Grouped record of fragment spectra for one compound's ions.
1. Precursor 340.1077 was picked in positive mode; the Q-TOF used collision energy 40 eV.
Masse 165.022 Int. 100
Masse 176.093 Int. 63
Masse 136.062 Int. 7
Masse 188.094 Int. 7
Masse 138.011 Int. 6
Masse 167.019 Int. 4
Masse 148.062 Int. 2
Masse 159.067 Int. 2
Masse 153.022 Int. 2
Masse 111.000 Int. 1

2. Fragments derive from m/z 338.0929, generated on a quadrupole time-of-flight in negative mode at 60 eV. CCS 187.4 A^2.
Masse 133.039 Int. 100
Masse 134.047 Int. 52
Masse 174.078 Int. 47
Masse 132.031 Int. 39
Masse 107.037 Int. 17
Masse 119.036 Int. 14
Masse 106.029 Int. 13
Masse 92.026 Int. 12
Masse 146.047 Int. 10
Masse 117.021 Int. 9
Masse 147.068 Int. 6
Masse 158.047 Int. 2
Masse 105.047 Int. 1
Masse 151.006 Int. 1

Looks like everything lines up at 339.1004 from 340.1077 as [M+H]+, 339.1002 from 338.0929 as [M-H]- neutral.
Q: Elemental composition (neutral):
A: C16H14ClN7
Q: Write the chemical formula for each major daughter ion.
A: from the [M+H]+ precursor, 188.094 C9H10N5+; 176.093 C8H10N5+; 165.022 C8H6ClN2+; 136.062 C5H6N5+
Q: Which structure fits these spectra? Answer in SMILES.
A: Clc1ccc2[nH]c(CNc3ncnc4c3ncn4C3CC3)nc2c1
